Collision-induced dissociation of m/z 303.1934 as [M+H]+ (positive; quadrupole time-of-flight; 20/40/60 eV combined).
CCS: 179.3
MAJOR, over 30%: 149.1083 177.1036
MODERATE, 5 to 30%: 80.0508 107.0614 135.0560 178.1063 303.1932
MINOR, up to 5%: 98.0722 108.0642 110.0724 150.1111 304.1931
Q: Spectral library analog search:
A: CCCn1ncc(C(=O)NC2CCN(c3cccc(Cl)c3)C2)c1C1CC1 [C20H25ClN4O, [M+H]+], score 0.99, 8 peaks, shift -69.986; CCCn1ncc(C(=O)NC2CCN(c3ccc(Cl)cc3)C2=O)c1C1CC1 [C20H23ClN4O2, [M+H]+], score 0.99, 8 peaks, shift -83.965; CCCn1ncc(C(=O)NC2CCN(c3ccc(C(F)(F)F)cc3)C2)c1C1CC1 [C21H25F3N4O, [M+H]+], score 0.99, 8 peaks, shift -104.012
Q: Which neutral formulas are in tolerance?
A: C17H25F3O (+1.2 ppm), C15H22N6O (+2.0 ppm), C13H27N4O2P (-3.4 ppm), C14H27ClN4O (-4.0 ppm), C17H28F2S (-6.1 ppm); 16 CHNOPSFCl formulas within 10 ppm
Q: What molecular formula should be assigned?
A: C15H22N6O
Q: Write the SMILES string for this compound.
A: CCCn1ncc(C(=O)NCc2nnc(C)n2C)c1C1CC1
Q: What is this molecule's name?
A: 5-cyclopropyl-N-[(4,5-dimethyl-4H-1,2,4-triazol-3-yl)methyl]-1-propyl-1H-pyrazole-4-carboxamide
